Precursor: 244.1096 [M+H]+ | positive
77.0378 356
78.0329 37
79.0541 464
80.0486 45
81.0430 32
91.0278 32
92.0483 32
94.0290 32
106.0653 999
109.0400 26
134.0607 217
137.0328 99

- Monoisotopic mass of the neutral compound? 243.1008
- Formula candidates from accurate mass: C10H14FN3O3 (+1.7 ppm), C7H19Cl2N5 (+2.4 ppm), C5H18ClN7S (-4.0 ppm), C8H19FNO4P (-5.1 ppm), C13H13N3O2 (+6.4 ppm); 16 CHNOPSFCl formulas within 10 ppm
- Formula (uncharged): C13H13N3O2
- The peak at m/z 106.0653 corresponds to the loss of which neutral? C6H6N2O2
- Can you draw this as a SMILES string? O=C(NC1CCCc2occc21)c1cnccn1
- State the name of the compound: N-(4,5,6,7-tetrahydro-1-benzofuran-4-yl)pyrazine-2-carboxamide
- Instrument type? Bruker timsTOF Pro 2
- CE: 40 eV
- Collision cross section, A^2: 172.6
